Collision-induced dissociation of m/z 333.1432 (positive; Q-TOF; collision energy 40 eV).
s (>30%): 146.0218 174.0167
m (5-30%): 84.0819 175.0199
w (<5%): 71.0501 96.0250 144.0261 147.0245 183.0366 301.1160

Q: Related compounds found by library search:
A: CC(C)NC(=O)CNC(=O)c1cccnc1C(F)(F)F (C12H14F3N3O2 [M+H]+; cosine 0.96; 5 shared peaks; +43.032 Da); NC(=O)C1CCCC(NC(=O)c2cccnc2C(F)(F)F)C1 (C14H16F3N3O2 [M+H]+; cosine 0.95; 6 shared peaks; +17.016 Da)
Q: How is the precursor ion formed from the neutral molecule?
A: [M+H]+
Q: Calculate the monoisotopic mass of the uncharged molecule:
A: 332.1348
Q: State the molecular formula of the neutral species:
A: C15H19F3N2O3
Q: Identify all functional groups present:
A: amide; methoxy; pyridine; morpholine; trifluoromethyl
Q: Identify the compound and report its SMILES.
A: COCC1CN(C(=O)c2cccnc2C(F)(F)F)CC(C)(C)O1
